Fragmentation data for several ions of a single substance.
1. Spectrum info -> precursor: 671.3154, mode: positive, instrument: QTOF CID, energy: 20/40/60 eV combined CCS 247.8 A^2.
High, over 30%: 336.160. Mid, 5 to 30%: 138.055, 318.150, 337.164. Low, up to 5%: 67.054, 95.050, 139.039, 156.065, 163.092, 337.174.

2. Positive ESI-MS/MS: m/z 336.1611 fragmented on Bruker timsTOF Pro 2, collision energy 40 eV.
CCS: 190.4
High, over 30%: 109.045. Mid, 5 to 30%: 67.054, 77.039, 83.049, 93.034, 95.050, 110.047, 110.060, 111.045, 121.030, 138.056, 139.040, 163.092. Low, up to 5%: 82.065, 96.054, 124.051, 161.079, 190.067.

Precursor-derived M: 335.1541 from 671.3154 as [2M+H]+, 335.1538 from 336.1611 as [M+H]+.
1. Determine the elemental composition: C18H22FNO4
2. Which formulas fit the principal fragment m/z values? from the [M+H]+ precursor, 163.092 C11H12F+; 111.045 C6H7O2+; 110.060 C6H8NO+; 109.045 C7H6F+; 67.054 C5H7+
3. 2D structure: O=C(NC1CCC(c2cccc(F)c2)C1)C1=CC(O)C(O)C(O)C1
